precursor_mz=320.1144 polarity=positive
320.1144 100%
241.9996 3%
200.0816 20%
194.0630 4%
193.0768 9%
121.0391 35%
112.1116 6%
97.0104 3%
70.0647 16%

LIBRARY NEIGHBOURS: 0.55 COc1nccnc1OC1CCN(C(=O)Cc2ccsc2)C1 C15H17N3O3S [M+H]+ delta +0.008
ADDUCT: [M+H]+
CANDIDATE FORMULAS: C17H13N5O2 (+0.6 ppm), C11H18ClF4N3O (-1.0 ppm), C9H23ClN3O5P (+2.3 ppm), C11H19Cl2N7 (-2.4 ppm); 26 CHNOPSFCl formulas within 5 ppm
FORMULA: C17H13N5O2
GROUPS: amide, pyridine, pyrimidine
SMILES: O=c1c2cc(C(=O)Nc3cccnc3)n(C)c2nc2ccccn12
INSTRUMENT: Orbitrap ID-X
COLLISION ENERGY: NCE 20
